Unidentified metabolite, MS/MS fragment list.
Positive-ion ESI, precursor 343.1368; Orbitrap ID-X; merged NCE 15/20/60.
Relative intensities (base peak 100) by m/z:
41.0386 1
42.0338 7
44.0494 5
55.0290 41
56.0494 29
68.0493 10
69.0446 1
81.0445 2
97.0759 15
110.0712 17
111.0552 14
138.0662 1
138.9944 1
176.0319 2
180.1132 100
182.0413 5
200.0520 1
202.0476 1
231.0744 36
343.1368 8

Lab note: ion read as [M+H]+, so M = 343.1368 - 1.0073 = 342.1295 Da.
formula_candidates=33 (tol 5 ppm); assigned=C15H17F3N4O2; error=-2.4 ppm; rdbe=8
Fragment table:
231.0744 C10H10F3N2O+, loss of C5H8N2O
180.1132 C9H14N3O+, loss of C6H4F3NO
110.0712 C5H8N3+, loss of C10H10F3NO2
56.0494 C3H6N+, loss of C12H12F3N3O2
55.0290 C2H3N2+, loss of C13H15F3N2O2
Which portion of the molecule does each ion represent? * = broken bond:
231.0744 *CN1CC(Oc2ccnc(C(F)(F)F)c2)C1
180.1132 *C1CN(Cc2nc(C(C)C)no2)C1
56.0494 *C1CN(*)C1
What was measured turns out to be CC(C)c1noc(CN2CC(Oc3ccnc(C(F)(F)F)c3)C2)n1, i.e. C15H17F3N4O2.
